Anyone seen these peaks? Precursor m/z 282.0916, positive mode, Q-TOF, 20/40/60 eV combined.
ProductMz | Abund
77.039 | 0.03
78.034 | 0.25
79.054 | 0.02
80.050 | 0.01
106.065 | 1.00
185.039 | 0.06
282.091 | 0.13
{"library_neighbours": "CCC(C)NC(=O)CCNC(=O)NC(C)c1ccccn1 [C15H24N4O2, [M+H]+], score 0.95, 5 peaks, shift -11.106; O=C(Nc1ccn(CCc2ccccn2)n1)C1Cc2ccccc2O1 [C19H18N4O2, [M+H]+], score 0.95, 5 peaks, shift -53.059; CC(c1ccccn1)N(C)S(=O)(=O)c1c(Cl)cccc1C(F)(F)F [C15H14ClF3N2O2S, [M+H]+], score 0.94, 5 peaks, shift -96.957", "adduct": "[M+H]+", "formula": "C12H15N3O3S", "fragments": "185.039 C7H9N2O2S+; 106.065 C7H8N+; 78.034 C5H4N+", "name": "3,5-dimethyl-N-[1-(pyridin-2-yl)ethyl]-1,2-oxazole-4-sulfonamide", "smiles": "Cc1noc(C)c1S(=O)(=O)NC(C)c1ccccn1"}
